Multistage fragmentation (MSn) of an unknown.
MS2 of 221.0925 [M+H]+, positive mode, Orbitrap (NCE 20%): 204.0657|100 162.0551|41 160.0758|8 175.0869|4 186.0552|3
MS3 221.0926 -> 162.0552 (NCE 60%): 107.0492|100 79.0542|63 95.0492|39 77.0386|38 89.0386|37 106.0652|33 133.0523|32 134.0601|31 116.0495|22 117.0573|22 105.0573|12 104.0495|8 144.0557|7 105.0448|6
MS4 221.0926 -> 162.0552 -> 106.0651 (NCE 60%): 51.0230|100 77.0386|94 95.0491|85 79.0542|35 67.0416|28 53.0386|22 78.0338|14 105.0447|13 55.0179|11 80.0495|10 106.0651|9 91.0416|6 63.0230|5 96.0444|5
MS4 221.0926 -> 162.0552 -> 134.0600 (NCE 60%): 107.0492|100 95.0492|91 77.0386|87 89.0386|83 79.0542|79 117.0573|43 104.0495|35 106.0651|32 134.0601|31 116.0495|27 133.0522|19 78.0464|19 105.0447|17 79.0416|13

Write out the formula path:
C11H13N2O3+ -(C2H5NO)-> C9H8NO2+ -(C2O2)-> C7H8N+
C11H13N2O3+ -(C2H5NO)-> C9H8NO2+ -(CO)-> C8H8NO+
Formula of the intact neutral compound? C11H12N2O3. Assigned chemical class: Indoles and derivatives / Tryptamines and derivatives. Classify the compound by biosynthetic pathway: Amino acids and Peptides; Small peptides. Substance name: 5-hydroxy-L-tryptophan. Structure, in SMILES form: NC(Cc1c[nH]c2ccc(O)cc12)C(=O)O.
